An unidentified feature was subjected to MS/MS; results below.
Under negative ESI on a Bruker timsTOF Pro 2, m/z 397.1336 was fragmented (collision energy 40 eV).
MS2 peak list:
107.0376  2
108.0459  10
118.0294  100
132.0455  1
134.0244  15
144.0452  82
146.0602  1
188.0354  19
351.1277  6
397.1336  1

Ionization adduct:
[M-H]-
Which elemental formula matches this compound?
C22H23ClN2O3
List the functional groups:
amide; lactam; benzene ring; piperidine; aryl chloride
Canonical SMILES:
CC1(c2cccc(Cl)c2)CCN(C(=O)CC2Oc3ccccc3NC2=O)CC1
